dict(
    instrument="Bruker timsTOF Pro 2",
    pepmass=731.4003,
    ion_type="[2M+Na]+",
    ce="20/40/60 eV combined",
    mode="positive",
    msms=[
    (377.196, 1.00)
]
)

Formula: C20H26N4O2
